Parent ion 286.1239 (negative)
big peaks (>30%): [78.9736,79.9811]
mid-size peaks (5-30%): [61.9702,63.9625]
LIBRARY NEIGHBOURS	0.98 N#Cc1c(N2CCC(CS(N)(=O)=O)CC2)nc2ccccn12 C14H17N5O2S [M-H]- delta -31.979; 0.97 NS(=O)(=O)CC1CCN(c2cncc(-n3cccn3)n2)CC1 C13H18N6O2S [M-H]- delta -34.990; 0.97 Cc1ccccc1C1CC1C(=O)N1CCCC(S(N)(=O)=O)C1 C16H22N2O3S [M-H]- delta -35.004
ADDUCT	[M-H]-
FORMULA	C12H21N3O3S
FRAGMENTS	79.9811 H2NO2S-, 78.9736 HNO2S-, 63.9625 O2S-, 61.9702 NOS-
NAME	1-ethyl-2,5-dimethyl-N-(2-sulfamoylpropyl)-1H-pyrrole-3-carboxamide
SMILES	CCn1c(C)cc(C(=O)NCC(C)S(N)(=O)=O)c1C
INSTRUMENT	Bruker timsTOF Pro 2
COLLISION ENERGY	60 eV
CCS	175.3
